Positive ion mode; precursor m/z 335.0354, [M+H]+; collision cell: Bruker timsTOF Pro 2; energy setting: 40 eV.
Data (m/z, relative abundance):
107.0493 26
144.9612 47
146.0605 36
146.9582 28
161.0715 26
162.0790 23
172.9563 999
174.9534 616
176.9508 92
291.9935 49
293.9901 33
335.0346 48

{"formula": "C16H12Cl2N2O2", "name": "2,4-dichloro-N-(2-methyl-3-oxo-2,3-dihydro-1H-isoindol-5-yl)benzamide", "smiles": "CN1Cc2ccc(NC(=O)c3ccc(Cl)cc3Cl)cc2C1=O"}
